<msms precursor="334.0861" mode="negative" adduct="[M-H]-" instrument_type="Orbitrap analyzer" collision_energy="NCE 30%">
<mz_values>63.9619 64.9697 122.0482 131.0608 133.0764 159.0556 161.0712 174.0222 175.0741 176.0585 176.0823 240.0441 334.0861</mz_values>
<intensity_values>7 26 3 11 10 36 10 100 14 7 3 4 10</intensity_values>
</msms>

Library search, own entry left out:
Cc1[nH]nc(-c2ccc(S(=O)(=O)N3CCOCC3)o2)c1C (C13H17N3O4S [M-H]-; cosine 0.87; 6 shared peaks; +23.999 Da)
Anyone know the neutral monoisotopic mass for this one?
335.0940
Formulas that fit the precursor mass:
C18H14ClN5 (-1.2 ppm), C15H17N3O4S (-1.8 ppm), C9H20Cl2FN5O3 (+1.9 ppm), C10H17F4N3O3S (+2.1 ppm), C16H18NO5P (+3.3 ppm); 39 CHNOPSFCl formulas within 5 ppm
Predicted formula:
C15H17N3O4S
Exercise: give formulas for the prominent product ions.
240.0441 C9H10N3O3S-, 174.0222 C6H8NO3S-, 161.0712 C9H9N2O-, 159.0556 C9H7N2O-, 133.0764 C8H9N2-, 131.0608 C8H7N2-, 64.9697 HO2S-, 63.9619 O2S-
Which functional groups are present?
sulfonamide; furan; pyrazole
Structural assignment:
Cc1ccc(CNS(=O)(=O)c2ccc(-c3n[nH]c(C)c3C)o2)o1
What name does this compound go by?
5-(3,4-DIMETHYL-1H-PYRAZOL-5-YL)-N-[(5-METHYLFURAN-2-YL)METHYL]FURAN-2-SULFONAMIDE
